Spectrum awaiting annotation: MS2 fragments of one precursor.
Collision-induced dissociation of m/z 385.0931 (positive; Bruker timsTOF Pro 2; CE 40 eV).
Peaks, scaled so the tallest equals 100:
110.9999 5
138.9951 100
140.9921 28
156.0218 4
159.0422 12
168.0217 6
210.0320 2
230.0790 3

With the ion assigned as [M+H]+, the free molecule has mass 385.0931 - 1.0073 = 384.0858.
Mass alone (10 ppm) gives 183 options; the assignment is C18H16ClF3N2O2, error +1.5 ppm, RDBE 10.
Peak-by-peak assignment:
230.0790 C11H11F3NO+, loss of C7H6ClNO
159.0422 C8H6F3+, loss of C10H11ClN2O2
138.9951 C7H4ClO+, loss of C11H13F3N2O
Candidate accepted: c1(CNC(=O)CCNC(=O)c2ccccc2Cl)cccc(C(F)(F)F)c1, C18H16ClF3N2O2.
